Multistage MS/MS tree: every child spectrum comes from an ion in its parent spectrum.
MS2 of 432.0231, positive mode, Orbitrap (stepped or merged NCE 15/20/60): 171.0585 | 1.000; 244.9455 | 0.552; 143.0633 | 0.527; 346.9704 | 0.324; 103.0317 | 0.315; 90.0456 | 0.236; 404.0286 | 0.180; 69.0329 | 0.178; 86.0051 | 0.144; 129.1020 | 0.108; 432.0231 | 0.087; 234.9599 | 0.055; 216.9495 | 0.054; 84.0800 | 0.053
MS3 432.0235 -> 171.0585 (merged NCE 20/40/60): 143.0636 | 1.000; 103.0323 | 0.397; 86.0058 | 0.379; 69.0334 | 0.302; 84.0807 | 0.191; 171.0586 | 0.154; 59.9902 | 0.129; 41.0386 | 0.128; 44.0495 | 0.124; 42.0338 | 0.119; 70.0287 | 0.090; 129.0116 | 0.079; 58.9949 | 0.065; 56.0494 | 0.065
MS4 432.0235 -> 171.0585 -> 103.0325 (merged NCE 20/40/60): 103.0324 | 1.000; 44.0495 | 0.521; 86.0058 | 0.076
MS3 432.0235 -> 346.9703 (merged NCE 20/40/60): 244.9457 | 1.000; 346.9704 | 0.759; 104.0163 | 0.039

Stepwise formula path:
C15H19IN3O2S+ -(C8H8INO)-> C7H11N2OS+ -(C4H4O)-> C3H7N2S+
C15H19IN3O2S+ -(C4H7NO)-> C11H12IN2OS+
Q: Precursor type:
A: [M+H]+
Q: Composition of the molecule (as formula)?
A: C15H18IN3O2S
Q: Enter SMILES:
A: CCC1C(=O)NCCN1C(=S)NC(=O)c1ccc(C)c(I)c1
